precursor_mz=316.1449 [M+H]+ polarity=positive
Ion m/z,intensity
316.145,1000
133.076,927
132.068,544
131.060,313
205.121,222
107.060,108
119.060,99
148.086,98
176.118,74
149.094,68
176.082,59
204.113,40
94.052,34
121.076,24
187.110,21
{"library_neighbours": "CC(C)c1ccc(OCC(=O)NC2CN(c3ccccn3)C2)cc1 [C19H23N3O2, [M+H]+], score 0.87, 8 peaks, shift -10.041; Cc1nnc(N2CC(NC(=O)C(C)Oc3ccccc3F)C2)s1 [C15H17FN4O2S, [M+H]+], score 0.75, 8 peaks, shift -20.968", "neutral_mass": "315.1383", "formula": "C17H18FN3O2", "fragments": "133.076 C8H9N2+; 132.068 C8H8N2+; 131.060 C8H7N2+", "smiles": "CC(Oc1ccccc1F)C(=O)NC1CN(c2ccccn2)C1", "name": "2-(2-fluorophenoxy)-N-[1-(pyridin-2-yl)azetidin-3-yl]propanamide", "instrument": "Orbitrap ID-X", "collision_energy": "merged NCE 20/30/60"}
